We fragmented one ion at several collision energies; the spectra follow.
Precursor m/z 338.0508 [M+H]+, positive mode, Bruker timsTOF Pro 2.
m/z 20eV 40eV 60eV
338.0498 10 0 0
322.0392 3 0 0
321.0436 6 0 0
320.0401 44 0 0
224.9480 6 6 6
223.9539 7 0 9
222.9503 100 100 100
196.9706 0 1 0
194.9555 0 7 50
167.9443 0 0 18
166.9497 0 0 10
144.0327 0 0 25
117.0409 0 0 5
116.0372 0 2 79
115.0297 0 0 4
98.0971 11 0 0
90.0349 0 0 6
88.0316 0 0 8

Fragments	320.0401 C14H15BrN3O+; 222.9503 C8H4BrN2O+; 194.9555 C7H4BrN2+; 144.0327 C8H4N2O+; 116.0372 C7H4N2+; 98.0971 C6H12N+
Formula	C14H16BrN3O2
Smiles	Brc1cccn2ncc(C(=O)N(C)CC3(CO)CC3)c12
